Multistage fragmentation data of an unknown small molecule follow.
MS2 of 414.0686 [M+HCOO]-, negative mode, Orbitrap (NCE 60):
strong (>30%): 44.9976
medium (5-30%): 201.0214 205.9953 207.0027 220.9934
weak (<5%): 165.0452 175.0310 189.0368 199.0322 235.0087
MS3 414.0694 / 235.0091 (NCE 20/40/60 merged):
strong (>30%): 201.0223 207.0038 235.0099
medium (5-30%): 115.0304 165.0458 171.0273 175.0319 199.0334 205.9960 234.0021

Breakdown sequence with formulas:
C20H17ClN3O3S-, minus C9H9NO3 gives C11H8ClN2S-
Q: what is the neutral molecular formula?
C19H16ClN3OS
Q: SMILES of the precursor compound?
O=C(CSc1ccc(-c2ccc(Cl)cc2)nn1)NCc1ccccc1
